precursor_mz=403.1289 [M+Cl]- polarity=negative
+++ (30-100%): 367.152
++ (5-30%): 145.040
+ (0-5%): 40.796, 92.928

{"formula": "C18H20N6O3", "fragments": "367.152 C18H19N6O3-; 145.040 C8H5N2O-", "neutral_losses": "ClH (hydrogen chloride) to 367.152", "smiles": "O=C(C(O)C(O)c1nc2ccccc2[nH]1)N1CCN(c2ncccn2)CC1", "instrument": "Orbitrap ID-X", "collision_energy": "15% (normalized)"}
